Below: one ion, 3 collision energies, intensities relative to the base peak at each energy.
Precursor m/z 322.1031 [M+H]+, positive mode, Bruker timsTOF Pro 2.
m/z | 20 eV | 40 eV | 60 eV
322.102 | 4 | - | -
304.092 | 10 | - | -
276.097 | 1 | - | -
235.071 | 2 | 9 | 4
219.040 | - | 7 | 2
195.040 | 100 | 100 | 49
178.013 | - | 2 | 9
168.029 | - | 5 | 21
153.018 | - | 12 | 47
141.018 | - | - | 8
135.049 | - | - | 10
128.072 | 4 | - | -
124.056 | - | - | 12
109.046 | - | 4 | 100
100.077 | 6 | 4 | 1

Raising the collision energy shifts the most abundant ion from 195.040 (C9H8FN2S+) to 109.046 (C7H6F+).
formula	C15H16FN3O2S
smiles	CC(=O)NC(C)(C)C(=O)Nc1nc(-c2ccc(F)cc2)cs1
